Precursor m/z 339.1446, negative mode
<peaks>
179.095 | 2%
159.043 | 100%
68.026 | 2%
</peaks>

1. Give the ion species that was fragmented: [M-H]-
2. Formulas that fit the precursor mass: C11H25N4O6P (+2.1 ppm), C16H19F3N4O (+2.3 ppm), C16H25ClN4S (+8.9 ppm); 49 CHNOPSFCl formulas within 10 ppm
3. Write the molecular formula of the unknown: C16H19F3N4O
4. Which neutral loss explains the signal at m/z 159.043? C8H12N4O
5. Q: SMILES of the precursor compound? CC(C(=O)NC(C)(C)Cc1ccc(C(F)(F)F)cc1)n1cncn1
6. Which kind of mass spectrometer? Bruker timsTOF Pro 2
7. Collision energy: 40 eV
8. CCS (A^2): 175.0
